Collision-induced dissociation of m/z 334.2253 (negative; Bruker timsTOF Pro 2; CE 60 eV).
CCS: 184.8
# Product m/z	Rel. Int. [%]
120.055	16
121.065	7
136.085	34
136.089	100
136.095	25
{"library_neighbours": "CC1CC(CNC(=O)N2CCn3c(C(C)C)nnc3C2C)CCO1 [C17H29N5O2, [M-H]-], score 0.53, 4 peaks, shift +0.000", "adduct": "[M-H]-", "candidate_formulas": "C17H29N5O2 (+1.3 ppm), C15H34N3O3P (-3.6 ppm), C12H30ClN9 (+3.9 ppm), C15H28F3N5 (+8.6 ppm); 11 CHNOPSFCl formulas within 10 ppm", "formula": "C17H29N5O2", "smiles": "CC(C)c1nnc2n1CCN(C(=O)NCC1CC(C)(C)CO1)C2C"}
